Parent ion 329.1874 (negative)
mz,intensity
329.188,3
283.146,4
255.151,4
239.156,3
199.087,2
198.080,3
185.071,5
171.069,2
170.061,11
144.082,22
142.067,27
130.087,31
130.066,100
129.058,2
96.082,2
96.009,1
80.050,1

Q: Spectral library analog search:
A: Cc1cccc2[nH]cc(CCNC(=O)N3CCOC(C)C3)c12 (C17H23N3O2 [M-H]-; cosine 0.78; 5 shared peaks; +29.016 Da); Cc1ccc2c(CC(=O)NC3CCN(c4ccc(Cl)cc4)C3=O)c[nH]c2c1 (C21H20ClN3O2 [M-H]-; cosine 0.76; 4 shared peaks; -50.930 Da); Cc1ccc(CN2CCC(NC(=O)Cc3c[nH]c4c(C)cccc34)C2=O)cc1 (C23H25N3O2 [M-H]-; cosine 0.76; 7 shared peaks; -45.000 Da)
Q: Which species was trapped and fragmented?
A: [M-H]-
Q: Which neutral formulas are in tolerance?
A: C19H26N2O3 (+1.0 ppm), C9H24F2N8O3 (+2.2 ppm), C9H27FN8O2S (-4.5 ppm), C13H28F2N2O5 (-5.9 ppm); 26 CHNOPSFCl formulas within 10 ppm
Q: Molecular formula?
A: C19H26N2O3
Q: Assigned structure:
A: CCOC(=O)C(NC(=O)Cc1c[nH]c2cccc(C)c12)C(C)(C)C
Q: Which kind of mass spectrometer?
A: Bruker timsTOF Pro 2
Q: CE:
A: 40 eV
Q: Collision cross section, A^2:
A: 175.8
